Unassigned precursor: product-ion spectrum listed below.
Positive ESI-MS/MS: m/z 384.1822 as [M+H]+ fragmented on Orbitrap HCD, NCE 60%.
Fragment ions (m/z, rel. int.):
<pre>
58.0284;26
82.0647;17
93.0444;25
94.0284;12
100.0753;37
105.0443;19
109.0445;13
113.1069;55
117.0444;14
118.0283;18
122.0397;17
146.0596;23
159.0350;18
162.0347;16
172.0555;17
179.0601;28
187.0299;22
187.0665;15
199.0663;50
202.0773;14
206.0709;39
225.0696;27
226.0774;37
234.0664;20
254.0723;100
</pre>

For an [M+H]+ ion, the uncharged species has mass 384.1822 - 1.0073 = 383.1749 Da.
5 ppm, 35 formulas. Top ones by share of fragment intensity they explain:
C20H22FN5O2 -2.2 ppm, 96%
C15H25N7O3S +2.5 ppm, 85%
C21H26N3O2P -3.5 ppm, 87%
Note: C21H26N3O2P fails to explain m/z 109.0445, but C20H22FN5O2 accounts for it as C7H6F+.
Consensus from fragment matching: C20H22FN5O2 (-2.2 ppm error, RDBE 12).
MS2 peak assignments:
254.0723 C14H9FN3O+, loss of C6H14N2O
234.0664 C14H8N3O+, loss of C6H15FN2O
226.0774 C13H9FN3+, loss of C7H14N2O2
206.0709 C13H8N3+, loss of C7H15FN2O2
187.0299 C10H4FN2O+, loss of C10H19N3O
113.1069 C6H13N2+, loss of C14H10FN3O2
100.0753 C5H10NO+, loss of C15H13FN4O
93.0444 C5H5N2+, loss of C15H18FN3O2
58.0284 C2H4NO+, loss of C18H19FN4O
Candidate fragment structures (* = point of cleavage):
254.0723 *C(=O)c1cnn(-c2ccccc2F)c1-n1cccc1
234.0664 *C(=O)c1cnn(-c2ccccc2*)c1-n1cccc1
226.0774 *c1cnn(-c2ccccc2F)c1-n1cccc1
206.0709 *c1ccccc1-n1ncc(*)c1-n1cccc1
Structure: CNC(=O)CCCN(C)C(=O)c1cnn(-c2ccccc2F)c1-n1cccc1 (C20H22FN5O2).
